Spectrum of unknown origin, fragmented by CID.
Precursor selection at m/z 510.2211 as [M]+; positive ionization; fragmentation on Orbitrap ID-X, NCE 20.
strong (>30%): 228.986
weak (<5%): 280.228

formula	C26H41BrNO4+
smiles	C1CC2CC(C1CCOCC[N+]1(Cc3cc(OC)c(OC)cc3Br)CCOCC1)C2(C)C
name	Pinaverium
